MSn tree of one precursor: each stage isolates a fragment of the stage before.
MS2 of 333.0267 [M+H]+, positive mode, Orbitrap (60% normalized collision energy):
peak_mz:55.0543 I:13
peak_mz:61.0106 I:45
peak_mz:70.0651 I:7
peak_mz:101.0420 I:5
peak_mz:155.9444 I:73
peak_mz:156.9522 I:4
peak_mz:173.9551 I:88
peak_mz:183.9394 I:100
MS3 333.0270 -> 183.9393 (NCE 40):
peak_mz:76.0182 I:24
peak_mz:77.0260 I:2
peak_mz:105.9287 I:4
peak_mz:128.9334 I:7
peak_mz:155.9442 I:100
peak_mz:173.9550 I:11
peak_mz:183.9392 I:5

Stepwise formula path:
C12H18BrN2O2S+ -(C6H15NOS)-> C6H3BrNO+
What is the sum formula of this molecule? C12H17BrN2O2S. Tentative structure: COC(CCSC)CNC(=O)c1cncc(Br)c1.
